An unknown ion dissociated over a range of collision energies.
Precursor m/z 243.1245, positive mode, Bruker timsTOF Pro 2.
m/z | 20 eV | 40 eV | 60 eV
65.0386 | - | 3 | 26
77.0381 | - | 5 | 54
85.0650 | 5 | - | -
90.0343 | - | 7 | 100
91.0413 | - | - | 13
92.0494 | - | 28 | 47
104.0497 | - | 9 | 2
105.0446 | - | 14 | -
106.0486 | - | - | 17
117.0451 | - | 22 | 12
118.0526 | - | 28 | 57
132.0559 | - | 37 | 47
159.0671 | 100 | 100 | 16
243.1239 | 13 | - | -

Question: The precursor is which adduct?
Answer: [M+H]+
Question: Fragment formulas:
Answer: 159.0671 C8H7N4+, 118.0526 C7H6N2+, 117.0451 C7H5N2+, 105.0446 C6H5N2+, 77.0381 C6H5+
Question: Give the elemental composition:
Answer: C13H14N4O
Question: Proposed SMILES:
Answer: CCC(C)c1nc(-c2n[nH]c3ccccc23)no1
